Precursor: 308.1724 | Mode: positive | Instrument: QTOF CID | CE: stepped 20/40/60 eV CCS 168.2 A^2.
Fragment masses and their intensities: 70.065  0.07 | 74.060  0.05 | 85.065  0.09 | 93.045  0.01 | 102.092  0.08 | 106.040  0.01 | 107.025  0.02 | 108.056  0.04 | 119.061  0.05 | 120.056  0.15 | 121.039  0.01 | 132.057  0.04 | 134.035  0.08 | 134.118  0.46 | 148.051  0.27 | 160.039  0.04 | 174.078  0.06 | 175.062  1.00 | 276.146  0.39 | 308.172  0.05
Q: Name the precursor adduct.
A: [M+H]+
Q: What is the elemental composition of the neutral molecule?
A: C14H21N5O3
Q: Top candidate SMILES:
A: C(OC)C(CCOC)NC(=O)c1c[nH]nc1-c1cnn(C)c1
Q: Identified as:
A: N-(1,4-dimethoxybutan-2-yl)-1'-methyl-1H,1'H-[3,4'-bipyrazole]-4-carboxamide
